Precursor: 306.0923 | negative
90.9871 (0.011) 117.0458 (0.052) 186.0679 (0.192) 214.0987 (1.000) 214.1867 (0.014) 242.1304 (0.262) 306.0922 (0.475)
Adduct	[M-H]-
Formula	C14H17N3O3S
Precursor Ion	C14H16N3O3S-
Fragments	242.1304 C14H16N3O-, 214.0987 C12H12N3O-, 186.0679 C10H8N3O-, 117.0458 C7H5N2-
Groups	amide; sulfone; benzene ring; pyrazole
Smiles	CC1(C)CN(C(=O)c2n[nH]c3ccccc23)CCS1(=O)=O
Instrument	Bruker timsTOF Pro 2
Collision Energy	20 eV
Ccs	168.8
